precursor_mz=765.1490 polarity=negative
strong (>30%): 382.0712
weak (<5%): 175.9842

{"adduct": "[2M-H]-", "formula": "C16H18FN3O3S2", "groups": "amide; aniline nitrogen; sulfonamide; benzene ring; piperazine; thiophene; aryl fluoride", "name": "5-[4-(2-fluorophenyl)piperazine-1-carbonyl]-4-methylthiophene-2-sulfonamide", "smiles": "Cc1cc(S(N)(=O)=O)sc1C(=O)N1CCN(c2ccccc2F)CC1", "instrument": "Bruker timsTOF Pro 2", "collision_energy": "20/40/60 eV combined", "ccs": "264.9"}
